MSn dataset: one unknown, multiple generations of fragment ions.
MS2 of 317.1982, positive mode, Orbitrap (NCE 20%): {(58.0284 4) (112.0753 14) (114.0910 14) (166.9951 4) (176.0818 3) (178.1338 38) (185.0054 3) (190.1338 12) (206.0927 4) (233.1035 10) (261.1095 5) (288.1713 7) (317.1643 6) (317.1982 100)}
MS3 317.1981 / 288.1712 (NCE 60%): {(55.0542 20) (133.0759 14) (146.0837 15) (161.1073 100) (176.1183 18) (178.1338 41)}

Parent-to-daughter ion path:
C17H25N4O2+, minus CH3N gives C16H22N3O2+
- Which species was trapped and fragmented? [M+H]+
- Assigned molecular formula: C17H24N4O2
- Which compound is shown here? 5-methyl-5-[4-(4-methylpyrimidin-2-yl)piperidine-1-carbonyl]piperidin-2-one
- Enter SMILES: Cc1ccnc(C2CCN(C(=O)C3(C)CCC(=O)NC3)CC2)n1
